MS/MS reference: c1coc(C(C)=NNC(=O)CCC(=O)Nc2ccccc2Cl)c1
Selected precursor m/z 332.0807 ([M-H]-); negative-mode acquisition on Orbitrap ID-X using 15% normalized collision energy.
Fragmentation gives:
s over 30%: 126.0113 [C6H5ClN-] / 205.0619 [C10H9N2O3-] / 208.0171 [C10H7ClNO2-]
m 5 to 30%: 123.0561 [C6H7N2O-] / 332.0792 [C16H15ClN3O3-]
w up to 5%: 139.9922
